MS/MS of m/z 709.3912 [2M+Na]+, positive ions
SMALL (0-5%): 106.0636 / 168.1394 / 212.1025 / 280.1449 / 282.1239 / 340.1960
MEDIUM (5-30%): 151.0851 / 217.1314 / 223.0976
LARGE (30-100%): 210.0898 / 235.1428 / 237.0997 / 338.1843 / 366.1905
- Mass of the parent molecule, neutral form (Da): 343.2008
- Proposed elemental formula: C18H25N5O2
- Ring/double-bond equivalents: 9
- Compound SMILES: CC(C)(O)CCn1nnc(C2(NC(=O)c3ccccc3)CCCC2)n1
- MS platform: Bruker timsTOF Pro 2
- Energy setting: 60 eV
- CCS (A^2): 258.9
